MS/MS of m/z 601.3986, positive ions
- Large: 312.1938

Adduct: [2M+Na]+
Formula: C18H27NO2
Fragments: 312.1938 C18H27NNaO2+
Instrument: Bruker timsTOF Pro 2
Collision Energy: stepped 20/40/60 eV
Ccs: 274.9
